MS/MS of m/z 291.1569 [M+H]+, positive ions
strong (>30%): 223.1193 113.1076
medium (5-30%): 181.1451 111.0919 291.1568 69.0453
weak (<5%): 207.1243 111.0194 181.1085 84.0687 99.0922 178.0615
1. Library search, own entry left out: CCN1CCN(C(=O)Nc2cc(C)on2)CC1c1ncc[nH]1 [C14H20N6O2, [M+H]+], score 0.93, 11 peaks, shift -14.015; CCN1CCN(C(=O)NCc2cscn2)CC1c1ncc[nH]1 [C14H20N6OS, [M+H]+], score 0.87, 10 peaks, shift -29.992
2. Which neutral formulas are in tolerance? C13H18N6O2 (+1.7 ppm), C10H22ClF3N4 (+3.8 ppm), C12H23ClN4O2 (-4.6 ppm); 22 CHNOPSFCl formulas within 10 ppm
3. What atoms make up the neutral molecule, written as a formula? C13H18N6O2
4. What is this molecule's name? 4-ethyl-3-(1H-imidazol-2-yl)-N-(1,2-oxazol-3-yl)piperazine-1-carboxamide
5. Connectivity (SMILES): C(C)N1CCN(C(=O)Nc2ccon2)CC1c1ncc[nH]1
6. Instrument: Bruker timsTOF Pro 2
7. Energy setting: 20 eV
8. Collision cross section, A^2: 163.5
